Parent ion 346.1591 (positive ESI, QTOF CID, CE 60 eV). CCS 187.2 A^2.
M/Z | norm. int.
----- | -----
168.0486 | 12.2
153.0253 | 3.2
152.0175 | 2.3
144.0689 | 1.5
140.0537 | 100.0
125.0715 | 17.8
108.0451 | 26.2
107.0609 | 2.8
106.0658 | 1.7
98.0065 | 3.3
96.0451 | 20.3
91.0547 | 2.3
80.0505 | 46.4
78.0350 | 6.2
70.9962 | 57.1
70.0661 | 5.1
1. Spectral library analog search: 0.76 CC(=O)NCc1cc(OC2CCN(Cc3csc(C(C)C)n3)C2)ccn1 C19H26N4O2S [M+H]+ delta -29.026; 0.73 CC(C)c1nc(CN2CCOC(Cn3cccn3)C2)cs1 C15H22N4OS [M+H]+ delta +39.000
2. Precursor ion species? [M+H]+
3. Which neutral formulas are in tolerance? C13H26F2NO5P (+0.5 ppm), C18H23N3O2S (+2.1 ppm), C10H19N9O5 (+2.6 ppm), C14H23N3O7 (-5.1 ppm); 59 CHNOPSFCl formulas within 10 ppm
4. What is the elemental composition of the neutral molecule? C18H23N3O2S
5. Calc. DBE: 9
6. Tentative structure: CC(C)c1nc(CC(=O)NCc2ccnc(OCC3CC3)c2)cs1
